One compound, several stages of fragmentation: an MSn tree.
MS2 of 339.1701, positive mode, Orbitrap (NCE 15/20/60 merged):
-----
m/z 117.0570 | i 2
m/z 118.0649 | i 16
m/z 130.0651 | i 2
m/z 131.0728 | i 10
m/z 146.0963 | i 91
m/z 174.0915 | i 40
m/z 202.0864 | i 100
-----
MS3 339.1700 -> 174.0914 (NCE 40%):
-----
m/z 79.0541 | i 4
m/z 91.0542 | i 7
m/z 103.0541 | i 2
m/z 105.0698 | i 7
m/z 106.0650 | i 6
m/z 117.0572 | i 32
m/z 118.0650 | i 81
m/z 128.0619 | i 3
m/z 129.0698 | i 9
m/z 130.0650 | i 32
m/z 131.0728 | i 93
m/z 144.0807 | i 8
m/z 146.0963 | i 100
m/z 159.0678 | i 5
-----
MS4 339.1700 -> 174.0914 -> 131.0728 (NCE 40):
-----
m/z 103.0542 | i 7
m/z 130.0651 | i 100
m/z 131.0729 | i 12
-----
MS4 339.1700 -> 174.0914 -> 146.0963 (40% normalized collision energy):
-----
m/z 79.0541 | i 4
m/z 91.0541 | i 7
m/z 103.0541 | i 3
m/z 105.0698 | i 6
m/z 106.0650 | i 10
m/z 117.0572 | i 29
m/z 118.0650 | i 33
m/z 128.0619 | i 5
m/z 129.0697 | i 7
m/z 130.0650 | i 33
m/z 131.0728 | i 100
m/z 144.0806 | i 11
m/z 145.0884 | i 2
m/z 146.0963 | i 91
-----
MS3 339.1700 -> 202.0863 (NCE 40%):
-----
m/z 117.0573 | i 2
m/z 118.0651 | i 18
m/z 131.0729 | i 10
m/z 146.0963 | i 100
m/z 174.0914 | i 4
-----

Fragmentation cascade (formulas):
C20H23N2O3+ -(C9H11NO2)-> C11H12NO+ -(C2H3O)-> C9H9N+
C20H23N2O3+ -(C9H11NO2)-> C11H12NO+ -(CO)-> C10H12N+
C20H23N2O3+ -(C8H11NO)-> C12H12NO2+
adduct: [M+H]+
formula: C20H22N2O3
smiles: O=C(CN1C(=O)CCCc2ccccc21)NCCOc1ccccc1
